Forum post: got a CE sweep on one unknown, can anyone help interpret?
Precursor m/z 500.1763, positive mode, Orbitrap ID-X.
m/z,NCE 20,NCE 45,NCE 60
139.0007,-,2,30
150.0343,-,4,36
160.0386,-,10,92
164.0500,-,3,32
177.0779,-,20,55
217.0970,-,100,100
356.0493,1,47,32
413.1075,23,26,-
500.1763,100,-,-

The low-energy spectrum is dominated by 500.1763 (C24H27FN5O4S+), the high-energy spectrum by 217.0970 (C12H13N2O2+).
Selected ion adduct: [M+H]+
Label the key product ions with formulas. 413.1075 C20H18FN4O3S+, 217.0970 C12H13N2O2+
Composition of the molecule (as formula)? C24H26FN5O4S
Which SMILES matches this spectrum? O=C(Nc1ccccc1F)c1nnc(COc2ccc(C(=O)NCCCN3CCOCC3)cc2)s1
Molecule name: N-(2-FLUOROPHENYL)-5-[(4-{[3-(MORPHOLIN-4-YL)PROPYL]CARBAMOYL}PHENOXY)METHYL]-1,3,4-THIADIAZOLE-2-CARBOXAMIDE
